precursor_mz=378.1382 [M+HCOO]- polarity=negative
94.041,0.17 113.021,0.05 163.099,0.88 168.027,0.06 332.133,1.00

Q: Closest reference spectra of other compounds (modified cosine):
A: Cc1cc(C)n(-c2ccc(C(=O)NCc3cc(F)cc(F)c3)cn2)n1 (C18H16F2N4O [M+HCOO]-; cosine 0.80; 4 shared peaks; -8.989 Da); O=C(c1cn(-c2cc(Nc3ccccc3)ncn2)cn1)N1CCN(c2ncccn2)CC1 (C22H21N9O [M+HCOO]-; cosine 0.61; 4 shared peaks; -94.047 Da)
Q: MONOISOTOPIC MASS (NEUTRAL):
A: 333.1401
Q: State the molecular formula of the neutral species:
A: C16H17F2N5O
Q: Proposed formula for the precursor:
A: C17H18F2N5O3-
Q: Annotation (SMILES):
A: O=C(NCc1cc(F)ccc1F)N1CCN(c2cccnn2)CC1
Q: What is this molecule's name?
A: N-[(2,5-difluorophenyl)methyl]-4-(pyridazin-3-yl)piperazine-1-carboxamide
Q: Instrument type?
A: Bruker timsTOF Pro 2
Q: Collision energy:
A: stepped 20/40/60 eV
Q: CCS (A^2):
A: 190.3
